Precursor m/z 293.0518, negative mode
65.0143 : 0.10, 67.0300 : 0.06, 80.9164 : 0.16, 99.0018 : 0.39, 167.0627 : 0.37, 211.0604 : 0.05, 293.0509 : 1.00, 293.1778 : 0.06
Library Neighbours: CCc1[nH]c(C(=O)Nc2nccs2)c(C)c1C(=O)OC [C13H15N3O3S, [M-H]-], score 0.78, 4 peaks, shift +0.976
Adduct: [M-H]-
Formula: C14H15ClN2OS
Smiles: CC(C)C(C(=O)Nc1nccs1)c1ccc(Cl)cc1
Name: 4-CMTB
Instrument: Orbitrap ID-X, MSn scans merged into one pseudo-MS2
Collision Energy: NCE 20/30/40/60 merged
